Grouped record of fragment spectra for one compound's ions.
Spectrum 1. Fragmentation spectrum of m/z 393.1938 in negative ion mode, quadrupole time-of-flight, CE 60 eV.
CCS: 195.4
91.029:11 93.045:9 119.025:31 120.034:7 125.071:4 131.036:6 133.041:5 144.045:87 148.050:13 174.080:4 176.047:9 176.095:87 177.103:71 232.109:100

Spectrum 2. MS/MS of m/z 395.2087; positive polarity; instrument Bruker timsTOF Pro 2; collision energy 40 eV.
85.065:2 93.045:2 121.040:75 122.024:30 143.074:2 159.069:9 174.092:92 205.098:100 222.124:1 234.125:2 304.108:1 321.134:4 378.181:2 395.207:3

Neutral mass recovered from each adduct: 394.2011 from 393.1938 as [M-H]-, 394.2014 from 395.2087 as [M+H]+.
Question: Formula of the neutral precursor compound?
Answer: C22H26N4O3
Question: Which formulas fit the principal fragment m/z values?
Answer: from the [M+H]+ precursor, 321.134 C18H17N4O2+, 205.098 C11H13N2O2+, 174.092 C11H12NO+, 121.040 C6H5N2O+
Question: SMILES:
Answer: COc1ccc2[nH]cc(CCNC(=O)c3ccc(NC(=O)C(C)(C)C)nc3)c2c1
